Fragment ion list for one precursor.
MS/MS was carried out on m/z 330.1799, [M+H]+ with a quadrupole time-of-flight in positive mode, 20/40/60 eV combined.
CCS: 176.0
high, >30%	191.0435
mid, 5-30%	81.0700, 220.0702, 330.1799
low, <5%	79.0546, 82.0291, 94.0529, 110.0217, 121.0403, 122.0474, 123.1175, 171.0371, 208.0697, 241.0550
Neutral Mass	329.1715
Precursor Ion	C16H23F3N3O+
Fragments	220.0702 C8H9F3N3O+, 191.0435 C7H6F3N2O+, 81.0700 C6H9+
Formula	C16H22F3N3O
Rdbe	6
Groups	amide, pyrazole, trifluoromethyl
Smiles	Cc1nn(CC(F)(F)F)cc1C(=O)N1CC2(CCC2)C1C(C)C
